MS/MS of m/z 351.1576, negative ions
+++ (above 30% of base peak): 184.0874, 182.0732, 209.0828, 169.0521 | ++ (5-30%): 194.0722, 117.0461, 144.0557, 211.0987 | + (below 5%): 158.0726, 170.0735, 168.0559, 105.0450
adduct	[M-H]-
neutral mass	352.1648
candidate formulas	C18H20N6O2 (+0.3 ppm), C15H29FN2O2S2 (-1.6 ppm), C20H26F2OS (-6.7 ppm), C10H21FN8O5 (+8.5 ppm), C16H27F2O4P (+9.6 ppm); 58 CHNOPSFCl formulas within 10 ppm
formula	C18H20N6O2
smiles	COC1CC(c2nc(-c3cccnc3)c[nH]2)N(C(=O)Cn2cccn2)C1
instrument	Bruker timsTOF Pro 2
collision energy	60 eV
ccs	195.6
